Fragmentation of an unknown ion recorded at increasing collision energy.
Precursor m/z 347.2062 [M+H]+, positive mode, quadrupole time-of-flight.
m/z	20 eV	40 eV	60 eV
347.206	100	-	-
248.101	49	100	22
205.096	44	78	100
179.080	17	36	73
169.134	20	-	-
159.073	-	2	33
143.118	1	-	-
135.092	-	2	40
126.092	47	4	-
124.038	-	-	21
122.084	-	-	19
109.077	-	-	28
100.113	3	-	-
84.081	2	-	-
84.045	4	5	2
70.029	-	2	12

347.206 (C16H26F3N4O+) is most intense at low collision energy but is overtaken by 205.096 (C9H12F3N2+) at high collision energy.
1. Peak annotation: 248.101 C10H13F3N3O+, 205.096 C9H12F3N2+, 179.080 C7H10F3N2+, 169.134 C9H17N2O+, 126.092 C7H12NO+, 109.077 C6H9N2+, 70.029 C3H4NO+
2. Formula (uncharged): C16H25F3N4O
3. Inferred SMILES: n1(CC(F)(F)F)nc(C)c(C(C)NC(=O)N(C(C)C)C2CC2)c1C
